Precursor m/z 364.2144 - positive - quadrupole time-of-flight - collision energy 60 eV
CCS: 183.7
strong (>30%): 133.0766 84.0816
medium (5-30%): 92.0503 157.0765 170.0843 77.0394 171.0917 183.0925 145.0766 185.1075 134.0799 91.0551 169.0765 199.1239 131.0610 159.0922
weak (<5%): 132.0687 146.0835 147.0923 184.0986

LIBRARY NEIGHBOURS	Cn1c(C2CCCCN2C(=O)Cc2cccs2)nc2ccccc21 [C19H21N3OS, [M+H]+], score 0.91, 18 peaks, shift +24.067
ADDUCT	[M+H]+
FORMULA	C21H25N5O
FRAGMENTS	183.0925 C12H11N2+, 171.0917 C11H11N2+, 170.0843 C11H10N2+, 157.0765 C10H9N2+, 133.0766 C8H9N2+, 92.0503 C6H6N+, 84.0816 C5H10N+, 77.0394 C6H5+
DIAGNOSTIC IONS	84.0816 = tetrahydropyridinium (piperidine type), 77.0394 = phenyl
GROUPS	amide, benzene ring, piperidine, imidazole, alkyne
SMILES	C#CCCC1(CCC(=O)N2CCCCC2c2nc3ccccc3n2C)N=N1
